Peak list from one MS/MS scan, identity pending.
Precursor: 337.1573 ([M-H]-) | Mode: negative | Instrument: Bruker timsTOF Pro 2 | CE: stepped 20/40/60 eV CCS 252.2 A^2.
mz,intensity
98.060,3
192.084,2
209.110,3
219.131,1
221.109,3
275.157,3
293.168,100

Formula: C17H23FN2O4
Groups: carboxylic acid, amide, alcohol, aniline nitrogen, benzene ring, piperidine, aryl fluoride
Smiles: CC(C(=O)O)C(=O)NC(C)c1cc(F)ccc1N1CCC(O)CC1
